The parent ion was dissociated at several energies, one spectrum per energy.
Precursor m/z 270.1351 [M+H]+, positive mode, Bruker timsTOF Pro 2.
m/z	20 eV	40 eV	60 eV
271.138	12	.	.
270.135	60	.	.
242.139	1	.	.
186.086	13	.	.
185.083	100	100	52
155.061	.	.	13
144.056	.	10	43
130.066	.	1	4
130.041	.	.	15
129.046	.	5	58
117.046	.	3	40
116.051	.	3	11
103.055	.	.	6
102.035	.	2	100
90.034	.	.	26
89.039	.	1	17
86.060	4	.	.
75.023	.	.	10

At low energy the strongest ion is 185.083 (C10H9N4+), but at high energy 102.035 (C7H4N+) outgrows it.
1. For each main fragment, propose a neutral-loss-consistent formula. 185.083 C10H9N4+, 130.041 C7H4N3+, 102.035 C7H4N+, 75.023 C6H3+
2. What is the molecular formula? C14H15N5O
3. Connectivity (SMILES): CCC(C(N)=O)n1c(C)nnc1-c1cccc(C#N)c1
